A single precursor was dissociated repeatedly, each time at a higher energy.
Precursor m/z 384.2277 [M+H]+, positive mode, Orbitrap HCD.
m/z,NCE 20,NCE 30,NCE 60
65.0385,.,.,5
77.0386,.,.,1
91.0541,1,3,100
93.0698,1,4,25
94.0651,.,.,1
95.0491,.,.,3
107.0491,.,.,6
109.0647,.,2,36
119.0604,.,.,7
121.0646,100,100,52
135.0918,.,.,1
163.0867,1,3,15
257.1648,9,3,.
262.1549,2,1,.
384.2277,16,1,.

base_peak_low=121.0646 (C8H9O+); base_peak_high=91.0541 (C7H7+)
Fragments: 163.0867 C9H11N2O+; 121.0646 C8H9O+; 109.0647 C7H9O+; 93.0698 C7H9+; 91.0541 C7H7+
Formula: C22H29N3O3
Smiles: COc1ccccc1CN(CC1CCCO1)C(=O)c1c2c(nn1C)CCCC2
